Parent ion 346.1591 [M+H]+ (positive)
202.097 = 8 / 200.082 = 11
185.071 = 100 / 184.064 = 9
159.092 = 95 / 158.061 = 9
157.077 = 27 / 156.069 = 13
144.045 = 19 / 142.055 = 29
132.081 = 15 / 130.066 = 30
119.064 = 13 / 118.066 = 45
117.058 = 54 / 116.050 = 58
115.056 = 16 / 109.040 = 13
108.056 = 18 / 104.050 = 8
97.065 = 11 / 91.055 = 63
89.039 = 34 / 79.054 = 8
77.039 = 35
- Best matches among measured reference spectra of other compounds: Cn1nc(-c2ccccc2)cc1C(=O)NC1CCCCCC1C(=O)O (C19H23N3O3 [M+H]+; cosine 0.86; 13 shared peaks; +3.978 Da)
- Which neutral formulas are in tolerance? C9H25FN7O2PS (+1.8 ppm), C12H22F3N3O5 (+1.9 ppm), C18H23N3O2S (+2.1 ppm), C10H28ClN7S2 (-5.2 ppm), C19H24NO3P (+7.1 ppm); 59 CHNOPSFCl formulas within 10 ppm
- Based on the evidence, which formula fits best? C18H23N3O2S
- What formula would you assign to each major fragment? 185.071 C11H9N2O+; 159.092 C10H11N2+; 157.077 C10H9N2+; 156.069 C10H8N2+; 115.056 C6H11S+; 109.040 C5H5N2O+; 108.056 C5H6N3+; 77.039 C6H5+
- Putative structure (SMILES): CSC1(CNC(=O)c2cc(C)n(-c3ccccc3)n2)CCOCC1
- Instrument: Bruker timsTOF Pro 2
- Which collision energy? 60 eV
- Collision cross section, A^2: 186.9
